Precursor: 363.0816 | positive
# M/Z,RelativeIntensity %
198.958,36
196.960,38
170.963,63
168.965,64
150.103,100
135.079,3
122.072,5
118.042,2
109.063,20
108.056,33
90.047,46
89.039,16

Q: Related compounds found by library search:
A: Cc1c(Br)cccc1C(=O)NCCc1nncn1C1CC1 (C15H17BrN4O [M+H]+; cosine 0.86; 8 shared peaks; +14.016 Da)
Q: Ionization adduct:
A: [M+H]+
Q: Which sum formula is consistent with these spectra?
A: C16H19BrN4O
Q: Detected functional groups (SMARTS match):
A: amide, benzene ring, aryl bromide
Q: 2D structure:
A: Cc1cccc(Br)c1C(=O)NCCc1nnc2n1CCCC2
Q: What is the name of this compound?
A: 2-bromo-6-methyl-N-(2-{5H,6H,7H,8H-[1,2,4]triazolo[4,3-a]pyridin-3-yl}ethyl)benzamide
Q: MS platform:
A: Bruker timsTOF Pro 2
Q: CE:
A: 60 eV
Q: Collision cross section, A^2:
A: 174.1
